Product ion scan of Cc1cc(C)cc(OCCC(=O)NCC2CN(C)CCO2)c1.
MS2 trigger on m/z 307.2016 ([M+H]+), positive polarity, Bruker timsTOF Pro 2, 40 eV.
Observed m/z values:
114.092,100; 135.081,65; 105.070,44; 131.119,28; 123.081,18; 88.076,14; 86.097,10; 107.086,10; 177.092,9; 161.096,6; 112.076,6; 102.092,6
